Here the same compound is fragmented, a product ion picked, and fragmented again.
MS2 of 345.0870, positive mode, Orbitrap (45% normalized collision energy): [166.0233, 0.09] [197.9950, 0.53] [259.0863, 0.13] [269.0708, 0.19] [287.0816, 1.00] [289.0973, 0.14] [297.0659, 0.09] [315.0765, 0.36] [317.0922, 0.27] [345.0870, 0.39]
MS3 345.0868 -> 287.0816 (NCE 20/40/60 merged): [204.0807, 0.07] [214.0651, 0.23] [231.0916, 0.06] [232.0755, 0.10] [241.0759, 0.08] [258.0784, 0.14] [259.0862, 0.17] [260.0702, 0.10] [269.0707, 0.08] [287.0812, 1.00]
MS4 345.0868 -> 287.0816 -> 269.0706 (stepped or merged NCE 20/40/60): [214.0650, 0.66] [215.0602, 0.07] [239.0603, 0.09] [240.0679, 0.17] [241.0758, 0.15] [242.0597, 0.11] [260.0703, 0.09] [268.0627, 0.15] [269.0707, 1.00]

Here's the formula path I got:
C20H13N2O4+ -(C2H2O2)-> C18H11N2O2+ -(H2O)-> C18H9N2O+
Adduct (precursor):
[M+H]+
So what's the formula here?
C20H12N2O4
Give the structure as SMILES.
N#Cc1c(-c2ccc3c(c2)OCO3)c2c([nH]c1=O)-c1ccccc1OC2
